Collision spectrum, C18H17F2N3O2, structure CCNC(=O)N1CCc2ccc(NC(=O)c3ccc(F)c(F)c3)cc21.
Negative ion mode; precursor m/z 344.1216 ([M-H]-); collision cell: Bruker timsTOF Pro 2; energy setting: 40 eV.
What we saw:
93.0150(82), 105.0451(38), 113.0210(495)
157.0412(225), 159.0565(890), 180.0250(20)
210.0726(26), 271.0690(132), 273.0844(999)
CCS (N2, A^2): 182.4
